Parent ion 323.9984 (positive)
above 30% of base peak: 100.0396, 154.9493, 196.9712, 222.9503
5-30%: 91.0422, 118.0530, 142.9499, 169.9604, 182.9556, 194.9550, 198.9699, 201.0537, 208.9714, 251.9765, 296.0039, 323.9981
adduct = [M+H]+
formula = C12H10BrN3O3
fragments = 222.9503 C8H4BrN2O+, 196.9712 C7H6BrN2+, 194.9550 C7H4BrN2+, 154.9493 C6H4Br+, 100.0396 C4H6NO2+
groups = carbamate; benzene ring; aryl bromide
name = 4-[3-(4-bromophenyl)-1,2,4-oxadiazol-5-yl]-1,3-oxazinan-2-one
smiles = O=C1NC(c2nc(-c3ccc(Br)cc3)no2)CCO1
instrument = Bruker timsTOF Pro 2
collision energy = 20/40/60 eV combined
ccs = 172.9
